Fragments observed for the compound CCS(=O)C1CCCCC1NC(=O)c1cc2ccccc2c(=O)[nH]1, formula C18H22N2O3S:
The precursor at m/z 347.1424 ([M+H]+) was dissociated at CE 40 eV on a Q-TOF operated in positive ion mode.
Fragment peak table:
81.070;7% C6H9+, 89.039;4%, 98.097;3% C6H12N+, 144.045;100% C9H6NO+, 162.055;2%, 171.056;3% C10H7N2O+, 172.040;48% C10H6NO2+, 188.058;4% C10H8N2O2+, 189.065;3% C10H9N2O2+, 252.103;6% C16H14NO2+
